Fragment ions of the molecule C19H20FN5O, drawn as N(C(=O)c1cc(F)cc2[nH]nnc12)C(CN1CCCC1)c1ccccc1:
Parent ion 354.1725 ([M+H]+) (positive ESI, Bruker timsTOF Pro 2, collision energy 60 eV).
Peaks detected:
# Ion m/z, rel. int.
77.0395, 19
81.0143, 24
91.0550, 25
103.0549, 58
105.0705, 38
108.0252, 68
117.0579, 14
130.0657, 15
136.0209, 29
163.0423, 44
164.0268, 100
174.1286, 33
CCS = 186.2
